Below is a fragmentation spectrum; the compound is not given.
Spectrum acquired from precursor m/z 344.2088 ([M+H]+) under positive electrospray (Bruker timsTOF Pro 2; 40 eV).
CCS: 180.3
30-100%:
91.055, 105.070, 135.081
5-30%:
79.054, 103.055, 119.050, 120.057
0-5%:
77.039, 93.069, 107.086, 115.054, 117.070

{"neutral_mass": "343.2008", "precursor_ion": "C18H26N5O2+", "fragments": "135.081 C9H11O+; 119.050 C8H7O+; 105.070 C8H9+; 103.055 C8H7+; 91.055 C7H7+", "diagnostic_ions": "91.055 = benzyl/tropylium, 77.039 = phenyl", "formula": "C18H25N5O2", "rdbe": "9", "groups": "methoxy; aniline nitrogen; benzene ring", "smiles": "COCc1ccc(Cn2nnnc2N2CCOCC3(CCC3)C2)cc1"}
